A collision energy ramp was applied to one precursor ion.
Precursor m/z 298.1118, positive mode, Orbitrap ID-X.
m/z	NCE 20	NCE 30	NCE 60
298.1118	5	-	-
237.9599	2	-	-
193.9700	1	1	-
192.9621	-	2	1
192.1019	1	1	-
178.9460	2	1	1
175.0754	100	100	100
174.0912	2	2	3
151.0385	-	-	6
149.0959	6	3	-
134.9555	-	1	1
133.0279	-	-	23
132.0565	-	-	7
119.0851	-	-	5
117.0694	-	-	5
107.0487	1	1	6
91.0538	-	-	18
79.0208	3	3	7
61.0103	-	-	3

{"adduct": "[M+H]+", "fragments": "175.0754 C11H11O2+, 133.0279 C8H5O2+, 91.0538 C7H7+", "formula": "C14H19NO4S", "smiles": "CC(C)S(=O)(=O)NC(=O)c1ccc2c(c1)C(C)(C)CO2"}
